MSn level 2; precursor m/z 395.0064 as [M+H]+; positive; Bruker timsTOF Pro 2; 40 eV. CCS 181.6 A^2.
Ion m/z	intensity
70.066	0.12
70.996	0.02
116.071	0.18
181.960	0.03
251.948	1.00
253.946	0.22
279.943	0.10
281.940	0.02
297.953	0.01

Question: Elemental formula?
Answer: C16H15BrN2O3S
Question: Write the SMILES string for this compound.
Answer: O=C(O)C1CCCN1C(=O)Cc1csc(-c2cccc(Br)c2)n1
